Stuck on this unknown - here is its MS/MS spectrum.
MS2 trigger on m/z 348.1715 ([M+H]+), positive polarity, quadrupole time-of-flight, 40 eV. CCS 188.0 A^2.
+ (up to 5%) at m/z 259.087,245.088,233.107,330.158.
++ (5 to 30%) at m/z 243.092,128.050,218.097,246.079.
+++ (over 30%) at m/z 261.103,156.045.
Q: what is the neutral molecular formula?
C21H21N3O2
Predicted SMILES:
O=C(Nc1cccc(CN2CCOCC2)c1)c1cccc2cccnc12
